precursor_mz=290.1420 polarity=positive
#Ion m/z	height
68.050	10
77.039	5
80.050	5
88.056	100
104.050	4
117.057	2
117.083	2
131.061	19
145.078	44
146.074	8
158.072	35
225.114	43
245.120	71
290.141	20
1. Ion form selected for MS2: [M+H]+
2. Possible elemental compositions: C14H16FN5O (+2.9 ppm), C15H25Cl2N (-5.8 ppm), C9H19N7O2S (+9.1 ppm); 20 CHNOPSFCl formulas within 10 ppm
3. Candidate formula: C14H16FN5O
4. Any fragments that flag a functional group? 77.039 = phenyl
5. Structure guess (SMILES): NC(=O)C1CC(F)CN1Cc1ncnn1-c1ccccc1
6. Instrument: Bruker timsTOF Pro 2
7. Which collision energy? 20/40/60 eV combined
8. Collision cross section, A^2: 164.1
